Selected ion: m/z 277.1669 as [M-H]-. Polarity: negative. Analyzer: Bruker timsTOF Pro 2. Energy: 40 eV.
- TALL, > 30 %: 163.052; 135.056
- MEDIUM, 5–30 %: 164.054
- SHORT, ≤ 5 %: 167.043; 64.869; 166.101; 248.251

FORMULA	C14H22N4O2
FRAGMENTS	163.052 C8H7N2O2-, 135.056 C7H7N2O-
SMILES	Cc1nc(C)c(CC(=O)N2CCN(C)CC2C)c(=O)[nH]1
